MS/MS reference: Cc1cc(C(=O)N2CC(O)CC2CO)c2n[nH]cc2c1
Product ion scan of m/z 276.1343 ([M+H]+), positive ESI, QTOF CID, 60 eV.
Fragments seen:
104.0503:100 77.0393:68[C6H5+] 131.0612:22[C8H7N2+] 159.0562:17[C9H7N2O+] 102.0345:3[C7H4N+] 78.0340:2[C5H4N+]
